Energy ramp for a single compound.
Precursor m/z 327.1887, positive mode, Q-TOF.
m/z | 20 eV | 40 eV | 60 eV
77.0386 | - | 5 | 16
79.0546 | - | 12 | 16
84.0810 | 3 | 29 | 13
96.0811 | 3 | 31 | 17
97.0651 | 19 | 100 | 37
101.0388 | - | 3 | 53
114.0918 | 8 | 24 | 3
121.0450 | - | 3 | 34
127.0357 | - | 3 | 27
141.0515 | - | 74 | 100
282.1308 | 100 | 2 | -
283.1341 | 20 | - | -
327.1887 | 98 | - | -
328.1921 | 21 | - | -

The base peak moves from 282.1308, C15H18F2NO2+, at the lowest energy to 141.0515, C8H7F2+, at the highest.
Which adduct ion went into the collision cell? [M+H]+. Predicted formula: C17H24F2N2O2. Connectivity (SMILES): CN(C)C1(CNC(=O)CCc2cccc(F)c2F)CCOCC1.
